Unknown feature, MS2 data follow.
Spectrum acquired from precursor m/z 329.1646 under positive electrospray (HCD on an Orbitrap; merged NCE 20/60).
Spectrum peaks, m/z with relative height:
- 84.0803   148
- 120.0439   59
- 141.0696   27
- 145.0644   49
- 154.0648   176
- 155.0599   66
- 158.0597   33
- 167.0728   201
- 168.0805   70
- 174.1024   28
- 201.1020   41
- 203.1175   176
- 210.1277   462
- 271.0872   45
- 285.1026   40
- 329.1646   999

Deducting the [M+H]+ adduct from the precursor gives 329.1646 - 1.0073 = 328.1573 Da.
Searched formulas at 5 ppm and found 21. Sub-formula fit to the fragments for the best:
C12H18F2N8O +0.5 ppm, 78%
C22H20N2O -0.7 ppm, 98%
C14H22ClFN6 -1.6 ppm, 75%
C9H19F3N8O2 -3.0 ppm, 84%
C19H21FN2O2 -4.2 ppm, 98%
Coverage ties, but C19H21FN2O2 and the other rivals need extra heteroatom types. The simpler C22H20N2O is right (-0.7 ppm; RDBE 14).
How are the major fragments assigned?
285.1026 C19H13N2O+, loss of C3H8
271.0872 C18H11N2O+, loss of C4H10
203.1175 C12H15N2O+, loss of C10H6
201.1020 C12H13N2O+, loss of C10H8
158.0597 C10H8NO+, loss of C12H13N
155.0599 C10H7N2+, loss of C12H14O
Fragment-to-structure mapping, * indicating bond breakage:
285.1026 *Cc1nc2ccccc2c(=O)n1-c1ccc2ccccc2c1
271.0872 *c1nc2ccccc2c(=O)n1-c1ccc2ccccc2c1
203.1175 *n1c(CCCC)nc2ccccc2c1=O
201.1020 *n1c(CCCC)nc2ccccc2c1=O
Record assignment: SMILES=c1cccc2cc(-n3c(CCCC)nc4ccccc4c3=O)ccc12; formula=C22H20N2O
